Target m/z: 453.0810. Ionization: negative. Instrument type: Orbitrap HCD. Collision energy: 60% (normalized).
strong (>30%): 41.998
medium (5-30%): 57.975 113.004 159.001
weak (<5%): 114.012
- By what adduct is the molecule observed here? [M-H]-
- What's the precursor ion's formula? C20H17N6O3S2-
- Best-fit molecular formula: C20H18N6O3S2
- Deduced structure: COc1cccc(OC)c1C(=O)NC(=S)Nc1cccc(-c2nn3c(C)nnc3s2)c1
